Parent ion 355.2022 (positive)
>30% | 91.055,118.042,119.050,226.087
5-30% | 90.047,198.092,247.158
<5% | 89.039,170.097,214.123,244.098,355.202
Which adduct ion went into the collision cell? [M+H]+
Candidate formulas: C21H26N2O3 (+1.6 ppm), C11H27FN8O2S (-3.5 ppm), C19H23FN6 (-5.4 ppm); 46 CHNOPSFCl formulas within 10 ppm
Candidate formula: C21H26N2O3
The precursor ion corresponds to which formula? C21H27N2O3+
Can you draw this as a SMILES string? c1(COc2ccc(C)nc2)cccc(C(=O)N2CCC(COC)CC2)c1
Known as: 5-({3-[4-(methoxymethyl)piperidine-1-carbonyl]phenyl}methoxy)-2-methylpyridine
Instrument: Bruker timsTOF Pro 2
Collision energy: 40 eV
CCS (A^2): 185.4
